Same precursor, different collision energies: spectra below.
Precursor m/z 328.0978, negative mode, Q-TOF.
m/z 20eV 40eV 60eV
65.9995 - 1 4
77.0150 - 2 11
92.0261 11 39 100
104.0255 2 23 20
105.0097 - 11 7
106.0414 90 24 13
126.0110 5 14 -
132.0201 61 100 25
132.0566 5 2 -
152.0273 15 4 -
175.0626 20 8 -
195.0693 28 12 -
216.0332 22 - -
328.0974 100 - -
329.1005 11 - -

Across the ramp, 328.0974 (C16H15ClN5O-) is the base peak at the low end and 92.0261 (C4H2N3-) at the high end.
{"adduct": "[M-H]-", "formula": "C16H16ClN5O", "smiles": "N#Cc1nccn1CC(=O)N1CCN(c2cccc(Cl)c2)CC1"}
